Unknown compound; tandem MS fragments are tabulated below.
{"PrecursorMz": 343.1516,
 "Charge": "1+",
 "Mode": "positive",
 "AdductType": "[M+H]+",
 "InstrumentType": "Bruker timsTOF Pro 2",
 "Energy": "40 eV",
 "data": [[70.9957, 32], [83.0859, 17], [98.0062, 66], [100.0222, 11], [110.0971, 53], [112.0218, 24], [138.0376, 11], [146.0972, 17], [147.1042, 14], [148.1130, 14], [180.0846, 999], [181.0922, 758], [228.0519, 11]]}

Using [M+H]+, the arithmetic 343.1516 - 1.0073 gives 342.1443 Da for M.
Accurate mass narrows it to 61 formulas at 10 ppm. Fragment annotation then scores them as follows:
C14H20F2N6S +1.5 ppm, 100%
C11H21F3N6OS -1.9 ppm, 100%
C16H26N2O2S2 +2.2 ppm, 100%
Tied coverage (C16H26N2O2S2 / C14H20F2N6S). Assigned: C16H26N2O2S2 | +2.2 ppm | RDBE 5
Explaining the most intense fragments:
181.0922 C10H15NS+, loss of C6H12NO2S
180.0846 C10H14NS+, loss of C6H13NO2S
98.0062 C4H4NS+, loss of C12H23NO2S
70.9957 C3H3S+, loss of C13H24N2O2S
Likely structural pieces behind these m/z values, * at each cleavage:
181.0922 *Cc1csc(C2CCCCC2)n1
180.0846 *Cc1csc(C2CCCCC2)n1
98.0062 *Cc1csc(*)n1
What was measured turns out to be CC(C)CNC(=O)CS(=O)Cc1csc(C2CCCCC2)n1, i.e. C16H26N2O2S2.
A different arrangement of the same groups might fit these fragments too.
